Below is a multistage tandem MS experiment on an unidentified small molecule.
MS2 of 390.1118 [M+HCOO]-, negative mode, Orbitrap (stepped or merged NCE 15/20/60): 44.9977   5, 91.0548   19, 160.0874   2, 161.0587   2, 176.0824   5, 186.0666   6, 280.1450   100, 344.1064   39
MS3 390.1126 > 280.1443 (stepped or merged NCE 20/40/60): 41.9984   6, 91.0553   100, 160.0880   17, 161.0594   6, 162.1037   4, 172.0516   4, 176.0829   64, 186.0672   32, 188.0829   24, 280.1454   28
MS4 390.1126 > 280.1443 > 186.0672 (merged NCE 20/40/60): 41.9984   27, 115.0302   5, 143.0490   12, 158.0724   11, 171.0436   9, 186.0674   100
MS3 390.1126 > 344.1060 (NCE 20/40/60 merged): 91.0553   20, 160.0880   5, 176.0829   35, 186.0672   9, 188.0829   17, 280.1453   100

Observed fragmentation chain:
C18H20N3O5S- -(CH2O4S)-> C17H18N3O-
C18H20N3O5S- -(CH2O2)-> C17H18N3O3S-
Formula	C17H19N3O3S
Smiles	Cc1cc2c(cc1NC(=O)Cc1ccccc1)N(C)S(=O)(=O)N2C
